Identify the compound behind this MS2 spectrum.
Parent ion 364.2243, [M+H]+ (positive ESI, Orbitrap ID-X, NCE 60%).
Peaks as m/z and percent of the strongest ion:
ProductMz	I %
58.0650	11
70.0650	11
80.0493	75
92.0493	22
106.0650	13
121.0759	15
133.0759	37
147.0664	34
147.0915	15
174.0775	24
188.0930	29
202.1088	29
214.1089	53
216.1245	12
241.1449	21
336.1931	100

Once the [M+H]+ adduct is accounted for, M = 364.2243 - 1.0073 = 363.2170 Da.
Formula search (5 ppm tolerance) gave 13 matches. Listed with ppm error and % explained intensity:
C16H30FN3O5 +0.2 ppm, 54%
C20H25N7 -0.3 ppm, 100%
C17H34FN3S2 -2.2 ppm, 54%
C17H26FN7O -3.5 ppm, 100%
Equal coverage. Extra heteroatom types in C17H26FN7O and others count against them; C20H25N7 stands (-0.3 ppm, RDBE 12).
Product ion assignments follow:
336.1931 C18H22N7+, loss of ethylene (C2H4)
214.1089 C11H12N5+, loss of C9H14N2
202.1088 C10H12N5+, loss of C10H14N2
188.0930 C9H10N5+, loss of C11H16N2
174.0775 C8H8N5+, loss of C12H18N2
147.0664 C7H7N4+, loss of C13H19N3
133.0759 C8H9N2+, loss of C12H17N5
92.0493 C6H6N+, loss of C14H20N6
80.0493 C5H6N+, loss of C15H20N6
Matched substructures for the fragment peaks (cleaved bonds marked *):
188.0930 *N(*)c1ccc2nnc(C3CCC3)n2n1
92.0493 *Cc1ccncc1
80.0493 *c1ccncc1
What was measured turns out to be c1cc(CN2CCCN(c3ccc4nnc(C5CCC5)n4n3)CC2)ccn1, i.e. C20H25N7.
